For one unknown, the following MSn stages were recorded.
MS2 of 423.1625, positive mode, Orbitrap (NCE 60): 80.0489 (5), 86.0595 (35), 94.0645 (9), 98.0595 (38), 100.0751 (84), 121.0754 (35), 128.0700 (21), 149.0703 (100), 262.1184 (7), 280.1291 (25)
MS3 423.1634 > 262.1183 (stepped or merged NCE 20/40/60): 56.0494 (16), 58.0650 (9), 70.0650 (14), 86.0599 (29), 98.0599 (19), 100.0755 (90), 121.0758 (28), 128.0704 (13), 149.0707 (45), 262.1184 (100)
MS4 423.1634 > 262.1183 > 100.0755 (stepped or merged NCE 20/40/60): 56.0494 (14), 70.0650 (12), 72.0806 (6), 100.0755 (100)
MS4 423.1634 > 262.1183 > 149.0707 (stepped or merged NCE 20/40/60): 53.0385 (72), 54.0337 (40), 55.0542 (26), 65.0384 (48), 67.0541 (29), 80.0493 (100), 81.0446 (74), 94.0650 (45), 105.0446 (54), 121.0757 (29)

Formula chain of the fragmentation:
C20H22F3N4O3+ -(C7H6F3N)-> C13H16N3O3+ -(C8H6N2O2)-> C5H10NO+
C20H22F3N4O3+ -(C7H6F3N)-> C13H16N3O3+ -(C5H7NO2)-> C8H9N2O+
Which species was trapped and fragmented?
[M+H]+
Candidate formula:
C20H21F3N4O3
Deduced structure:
C1(c2cc(C(=O)N3CCOCC3)nn2CC(=O)Nc2cccc(C(F)(F)F)c2)CC1
